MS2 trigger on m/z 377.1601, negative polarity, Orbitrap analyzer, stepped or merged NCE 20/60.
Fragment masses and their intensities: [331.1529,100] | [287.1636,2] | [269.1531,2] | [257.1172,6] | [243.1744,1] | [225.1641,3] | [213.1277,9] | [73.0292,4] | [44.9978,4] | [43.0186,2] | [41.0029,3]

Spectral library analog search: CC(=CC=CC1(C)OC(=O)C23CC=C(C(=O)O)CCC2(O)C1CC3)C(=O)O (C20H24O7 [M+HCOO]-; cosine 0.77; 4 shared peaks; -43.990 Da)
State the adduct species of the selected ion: [M+HCOO]-
What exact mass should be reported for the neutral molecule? 332.1624
Formula: C19H24O5
For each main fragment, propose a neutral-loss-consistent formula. 331.1529 C19H23O5-, 257.1172 C16H17O3-, 213.1277 C15H17O-, 73.0292 C3H5O2-, 44.9978 CHO2-, 41.0029 C2HO-
NP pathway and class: Terpenoids > Diterpenoids > Gibberellins
Substructures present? carboxylic acid; lactone; alcohol
Predicted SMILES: O=C1OC23CCC(O)C1(C)C2C(C(=O)O)C12CC(=C)C(CCC13)C2
Which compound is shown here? Gibberellin A4
